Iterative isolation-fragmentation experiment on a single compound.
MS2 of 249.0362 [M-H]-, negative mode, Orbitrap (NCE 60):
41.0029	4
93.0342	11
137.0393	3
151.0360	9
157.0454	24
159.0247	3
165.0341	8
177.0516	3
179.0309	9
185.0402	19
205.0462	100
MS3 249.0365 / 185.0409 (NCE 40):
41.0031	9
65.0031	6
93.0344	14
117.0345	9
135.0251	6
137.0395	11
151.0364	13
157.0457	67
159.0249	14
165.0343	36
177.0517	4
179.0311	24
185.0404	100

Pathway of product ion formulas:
C13H7F2O3-, minus CHFO2 gives C12H6FO-
Question: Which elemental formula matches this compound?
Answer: C13H8F2O3
Question: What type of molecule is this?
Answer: Biphenyls and derivatives
Question: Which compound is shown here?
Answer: diflunisal
Question: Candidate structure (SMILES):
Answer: O=C(O)c1cc(-c2ccc(F)cc2F)ccc1O
